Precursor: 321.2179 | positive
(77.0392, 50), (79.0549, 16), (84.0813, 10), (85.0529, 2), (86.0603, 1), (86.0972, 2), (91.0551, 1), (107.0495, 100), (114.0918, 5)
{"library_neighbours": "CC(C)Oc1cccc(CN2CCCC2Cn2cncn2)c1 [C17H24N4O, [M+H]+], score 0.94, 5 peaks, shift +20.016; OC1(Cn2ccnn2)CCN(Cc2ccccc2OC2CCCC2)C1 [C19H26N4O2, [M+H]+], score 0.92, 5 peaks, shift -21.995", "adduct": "[M+H]+", "formula": "C18H28N2O3", "fragments": "114.0918 C6H12NO+, 107.0495 C7H7O+, 84.0813 C5H10N+, 79.0549 C6H7+, 77.0392 C6H5+", "diagnostic_ions": "77.0392 = phenyl", "smiles": "CCN1CCOC(C(=O)N(C)Cc2cccc(OC(C)C)c2)C1", "instrument": "Bruker timsTOF Pro 2", "collision_energy": "60 eV", "ccs": "183.3"}
